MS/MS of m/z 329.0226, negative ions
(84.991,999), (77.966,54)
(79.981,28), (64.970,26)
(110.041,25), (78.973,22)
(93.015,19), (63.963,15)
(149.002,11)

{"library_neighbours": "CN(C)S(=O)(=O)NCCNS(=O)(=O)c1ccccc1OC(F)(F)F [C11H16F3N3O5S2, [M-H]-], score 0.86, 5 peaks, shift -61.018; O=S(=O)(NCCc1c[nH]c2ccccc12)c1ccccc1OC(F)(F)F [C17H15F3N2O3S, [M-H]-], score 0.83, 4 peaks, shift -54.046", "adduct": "[M-H]-", "candidate_formulas": "C10H10F4N2O4S (+0.4 ppm), C15H7F5O3 (-5.0 ppm), C8H10ClF3N6OS (+6.5 ppm); 117 CHNOPSFCl formulas within 10 ppm", "formula": "C10H10F4N2O4S", "smiles": "FC(F)(F)Oc1cccc(F)c1S(=O)(=O)NC(C)C(N)=O", "name": "2-[2-fluoro-6-(trifluoromethoxy)benzenesulfonamido]propanamide", "instrument": "Bruker timsTOF Pro 2", "collision_energy": "60 eV", "ccs": "157.8"}
